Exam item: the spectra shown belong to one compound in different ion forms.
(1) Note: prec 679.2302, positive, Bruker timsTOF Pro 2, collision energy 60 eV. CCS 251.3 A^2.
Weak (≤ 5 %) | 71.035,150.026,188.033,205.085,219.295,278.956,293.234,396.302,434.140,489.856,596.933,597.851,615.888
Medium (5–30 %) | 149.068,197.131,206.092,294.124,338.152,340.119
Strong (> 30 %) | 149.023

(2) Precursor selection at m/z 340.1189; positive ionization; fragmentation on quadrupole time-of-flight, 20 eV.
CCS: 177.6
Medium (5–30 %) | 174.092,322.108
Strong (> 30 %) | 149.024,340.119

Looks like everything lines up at 339.1115 from 679.2302 as [2M+H]+, 339.1116 from 340.1189 as [M+H]+ neutral.
Deduce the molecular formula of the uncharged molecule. C19H17NO5
Which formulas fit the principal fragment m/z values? from the [M+H]+ precursor, 322.108 C19H16NO4+, 174.092 C11H12NO+, 149.024 C8H5O3+
Can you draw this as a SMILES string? c1cccc(C2CN(C(=O)c3cccc4c3OCO4)CC2C(=O)O)c1
